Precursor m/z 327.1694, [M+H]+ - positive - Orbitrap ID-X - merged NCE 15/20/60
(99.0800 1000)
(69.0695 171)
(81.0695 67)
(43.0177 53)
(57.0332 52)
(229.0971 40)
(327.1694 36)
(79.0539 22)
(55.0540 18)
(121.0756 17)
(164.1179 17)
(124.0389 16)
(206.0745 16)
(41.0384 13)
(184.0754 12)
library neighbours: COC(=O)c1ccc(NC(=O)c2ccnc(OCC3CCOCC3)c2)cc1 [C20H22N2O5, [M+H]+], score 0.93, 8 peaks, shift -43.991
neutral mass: 326.1630
formula: C19H22N2O3
precursor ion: C19H23N2O3+
smiles: CN(C(=O)c1ccc(OCC2CCOCC2)nc1)c1ccccc1
